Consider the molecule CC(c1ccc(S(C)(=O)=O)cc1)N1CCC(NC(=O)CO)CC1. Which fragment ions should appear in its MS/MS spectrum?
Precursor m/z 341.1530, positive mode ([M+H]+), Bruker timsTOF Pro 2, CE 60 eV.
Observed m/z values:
77.040,50;82.066,3;84.082,18;91.055,45;93.071,36;103.055,59;121.066,100
